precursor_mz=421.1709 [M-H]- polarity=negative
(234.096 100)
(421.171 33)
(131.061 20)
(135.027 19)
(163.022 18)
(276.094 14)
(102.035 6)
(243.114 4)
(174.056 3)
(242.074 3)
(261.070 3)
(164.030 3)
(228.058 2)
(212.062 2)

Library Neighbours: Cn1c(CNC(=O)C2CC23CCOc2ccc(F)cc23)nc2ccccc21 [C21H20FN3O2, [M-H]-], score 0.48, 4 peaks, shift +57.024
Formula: C23H26N4O2S
Fragments: 276.094 C14H16N2O2S-; 234.096 C13H16NOS-; 163.022 C9H7OS-; 135.027 C8H7S-; 131.061 C8H7N2-; 102.035 C7H4N-
Smiles: Cn1c(CNC(=O)C2CCc3sc(C(=O)N4CCCC4)cc3C2)nc2ccccc21
Instrument: Orbitrap ID-X, MSn scans merged into one pseudo-MS2
Collision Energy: stepped or merged NCE 20/40/45/60
